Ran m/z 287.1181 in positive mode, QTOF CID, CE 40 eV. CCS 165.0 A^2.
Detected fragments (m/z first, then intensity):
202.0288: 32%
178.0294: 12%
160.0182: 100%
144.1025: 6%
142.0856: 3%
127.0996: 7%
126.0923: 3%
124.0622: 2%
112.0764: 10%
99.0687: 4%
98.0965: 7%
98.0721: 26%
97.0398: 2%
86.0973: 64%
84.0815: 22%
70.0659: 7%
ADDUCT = [M+H]+
NEUTRAL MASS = 286.1100
PRECURSOR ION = C11H19N4O3S+
FRAGMENTS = 202.0288 C6H8N3O3S+; 160.0182 C4H6N3O2S+; 112.0764 C6H10NO+; 98.0965 C6H12N+; 98.0721 C4H8N3+; 86.0973 C5H12N+; 84.0815 C5H10N+; 70.0659 C4H8N+
NEUTRAL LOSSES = C5H11N (piperidine) to 202.0288
DIAGNOSTIC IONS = 84.0815 = tetrahydropyridinium (piperidine type)
FORMULA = C11H18N4O3S
RDBE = 5
GROUPS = amide; sulfone; piperidine
SMILES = O=S(=O)(CC(=O)N1CCCCC1)c1nnc(CC)[nH]1
NAME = 2-[(5-ethyl-4H-1,2,4-triazol-3-yl)sulfonyl]-1-(piperidin-1-yl)ethan-1-one
